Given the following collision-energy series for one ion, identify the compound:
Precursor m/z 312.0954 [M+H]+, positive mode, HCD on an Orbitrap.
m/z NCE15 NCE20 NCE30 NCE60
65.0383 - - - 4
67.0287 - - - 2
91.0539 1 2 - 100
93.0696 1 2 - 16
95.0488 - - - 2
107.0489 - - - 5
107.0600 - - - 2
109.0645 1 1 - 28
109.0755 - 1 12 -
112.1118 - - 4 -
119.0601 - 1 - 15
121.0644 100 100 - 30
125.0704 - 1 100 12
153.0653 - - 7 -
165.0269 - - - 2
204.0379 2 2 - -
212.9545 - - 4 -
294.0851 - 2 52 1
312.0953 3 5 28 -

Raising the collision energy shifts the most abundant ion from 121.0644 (C8H9O+) to 91.0539 (C7H7+).
- Which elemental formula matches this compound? C14H12F3N3O2
- Which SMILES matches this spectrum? COc1ccccc1CNC(=O)c1nccc(C(F)(F)F)n1
